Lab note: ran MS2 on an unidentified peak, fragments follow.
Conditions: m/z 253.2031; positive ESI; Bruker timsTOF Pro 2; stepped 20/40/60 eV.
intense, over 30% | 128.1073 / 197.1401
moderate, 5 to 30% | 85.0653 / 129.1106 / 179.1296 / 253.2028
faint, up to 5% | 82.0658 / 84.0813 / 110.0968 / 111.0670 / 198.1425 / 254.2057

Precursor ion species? [M+H]+. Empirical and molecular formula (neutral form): C13H24N4O. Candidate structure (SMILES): CC(O)C1CCN(Cc2ncnn2C(C)(C)C)C1.
